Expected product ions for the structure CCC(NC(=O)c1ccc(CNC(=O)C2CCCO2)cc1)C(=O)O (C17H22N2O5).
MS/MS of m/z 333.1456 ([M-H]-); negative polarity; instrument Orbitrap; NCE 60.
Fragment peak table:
# peak_mz	Abundance
41.998	10.9
72.008	4.4
84.045	25.4
96.045	2.6
114.055	100.0
119.050	3.1
130.087	2.4
204.102	6.2
